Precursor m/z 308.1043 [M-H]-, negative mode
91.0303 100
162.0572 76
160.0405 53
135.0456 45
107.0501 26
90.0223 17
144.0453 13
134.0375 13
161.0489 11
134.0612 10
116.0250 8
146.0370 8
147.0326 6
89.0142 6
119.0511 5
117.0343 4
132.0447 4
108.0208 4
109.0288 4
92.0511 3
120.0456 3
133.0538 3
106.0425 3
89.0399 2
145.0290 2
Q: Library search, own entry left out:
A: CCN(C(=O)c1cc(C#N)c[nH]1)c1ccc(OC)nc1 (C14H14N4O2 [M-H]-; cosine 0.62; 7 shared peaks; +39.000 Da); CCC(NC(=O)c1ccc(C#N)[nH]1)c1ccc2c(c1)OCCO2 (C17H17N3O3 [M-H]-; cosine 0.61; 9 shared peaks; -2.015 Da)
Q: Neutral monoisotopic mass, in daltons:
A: 309.1113
Q: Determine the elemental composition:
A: C17H15N3O3
Q: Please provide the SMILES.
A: N#Cc1c[nH]c(C(=O)NC2CC2c2ccc3c(c2)OCCO3)c1
Q: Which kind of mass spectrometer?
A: Bruker timsTOF Pro 2
Q: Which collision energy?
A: 60 eV
Q: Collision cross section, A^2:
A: 182.7
